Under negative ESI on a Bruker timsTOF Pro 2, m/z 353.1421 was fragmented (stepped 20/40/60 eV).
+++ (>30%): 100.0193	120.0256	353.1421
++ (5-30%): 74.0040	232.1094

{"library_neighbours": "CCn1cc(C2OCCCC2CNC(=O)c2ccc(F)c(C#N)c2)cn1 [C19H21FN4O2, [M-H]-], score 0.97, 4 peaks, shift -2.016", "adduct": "[M-H]-", "neutral_mass": "354.1492", "formula": "C19H19FN4O2", "smiles": "N#Cc1cc(C(=O)NC2CCOC2c2cnn(CC3CC3)c2)ccc1F", "name": "3-cyano-N-[(2R,3S)-2-[1-(cyclopropylmethyl)-1H-pyrazol-4-yl]oxolan-3-yl]-4-fluorobenzamide"}
